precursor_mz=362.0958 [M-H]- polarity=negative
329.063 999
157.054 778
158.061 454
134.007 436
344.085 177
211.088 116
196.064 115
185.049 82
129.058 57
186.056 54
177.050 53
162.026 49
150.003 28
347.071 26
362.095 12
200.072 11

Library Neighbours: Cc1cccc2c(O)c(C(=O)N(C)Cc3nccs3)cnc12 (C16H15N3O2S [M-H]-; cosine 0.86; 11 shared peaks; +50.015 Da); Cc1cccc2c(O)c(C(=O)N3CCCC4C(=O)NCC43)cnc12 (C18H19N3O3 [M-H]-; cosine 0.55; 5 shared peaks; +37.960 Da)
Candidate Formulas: C20H17N3O2S (-3.0 ppm), C9H20ClF2N7O2S (-6.9 ppm), C18H13F4N3O (+9.9 ppm); 112 CHNOPSFCl formulas within 10 ppm
Formula: C20H17N3O2S
Precursor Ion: C20H16N3O2S-
Smiles: Cc1ccc2ncc(C(=O)N(C)Cc3nc4ccccc4s3)c(O)c2c1
Instrument: Bruker timsTOF Pro 2
Collision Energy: 40 eV
Ccs: 191.4
